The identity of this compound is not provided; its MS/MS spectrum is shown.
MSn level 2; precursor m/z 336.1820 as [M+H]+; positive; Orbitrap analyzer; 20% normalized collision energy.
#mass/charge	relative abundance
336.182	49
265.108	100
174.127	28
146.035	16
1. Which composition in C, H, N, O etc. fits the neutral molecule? C19H21N5O
2. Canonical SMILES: N(C(=O)c1cnn2ccncc12)C(CN1CCCC1)c1ccccc1
